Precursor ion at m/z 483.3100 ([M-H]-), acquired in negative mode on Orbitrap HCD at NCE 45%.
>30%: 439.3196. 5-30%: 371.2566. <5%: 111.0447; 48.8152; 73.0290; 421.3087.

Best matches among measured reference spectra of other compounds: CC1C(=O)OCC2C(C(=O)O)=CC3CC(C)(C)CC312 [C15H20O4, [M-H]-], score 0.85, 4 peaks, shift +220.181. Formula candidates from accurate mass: C31H45FOS (-0.5 ppm), C26H45F5S (+2.2 ppm), C30H44O5 (-3.3 ppm), C26H40F4N4 (-3.4 ppm); 46 CHNOPSFCl formulas within 5 ppm. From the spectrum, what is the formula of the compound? C30H44O5. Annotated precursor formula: C30H43O5-. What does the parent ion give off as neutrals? CO2 (carbon dioxide) to 439.3196. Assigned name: (24E)-3-Oxolanosta-8,24-diene-21,26-dioic acid. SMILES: CC(=CCCC(C(=O)O)C1CCC2(C)C3=C(CCC12C)C1(C)CCC(=O)C(C)(C)C1CC3)C(=O)O.
